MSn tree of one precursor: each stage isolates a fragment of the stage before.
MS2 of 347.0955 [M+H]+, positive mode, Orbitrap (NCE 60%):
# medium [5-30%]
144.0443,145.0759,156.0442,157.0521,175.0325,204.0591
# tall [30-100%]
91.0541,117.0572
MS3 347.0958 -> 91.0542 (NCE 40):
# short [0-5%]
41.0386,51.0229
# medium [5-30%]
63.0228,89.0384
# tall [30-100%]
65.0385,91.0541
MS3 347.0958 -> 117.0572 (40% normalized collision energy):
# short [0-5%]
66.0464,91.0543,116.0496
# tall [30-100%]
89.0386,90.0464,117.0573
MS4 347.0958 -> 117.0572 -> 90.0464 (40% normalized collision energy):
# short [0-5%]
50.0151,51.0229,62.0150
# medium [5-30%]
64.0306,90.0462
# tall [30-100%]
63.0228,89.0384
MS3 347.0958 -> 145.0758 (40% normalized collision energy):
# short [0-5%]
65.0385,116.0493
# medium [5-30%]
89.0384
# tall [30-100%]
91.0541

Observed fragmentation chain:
C19H15N4OS+ -(C12H8N4OS)-> C7H7+
C19H15N4OS+ -(C11H8N3OS)-> C8H7N+ -(CHN)-> C7H6+
{"formula": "C19H14N4OS", "smiles": "c1ccc(Cc2nnc3n2N=C(c2cc4ccccc4o2)CS3)cc1"}
